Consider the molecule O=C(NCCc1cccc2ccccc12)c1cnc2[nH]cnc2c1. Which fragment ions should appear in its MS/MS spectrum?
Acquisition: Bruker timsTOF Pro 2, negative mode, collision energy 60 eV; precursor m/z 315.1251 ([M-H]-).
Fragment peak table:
strong (>30%): 117.034 173.047 [C8H5N4O-]
medium (5-30%): 116.025 [C6H2N3-] 118.041 [C6H4N3-] 143.036 [C7H3N4-] 146.036 [C7H4N3O-] 172.039
weak (<5%): 161.047 [C7H5N4O-]
Ion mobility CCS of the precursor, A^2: 182.2
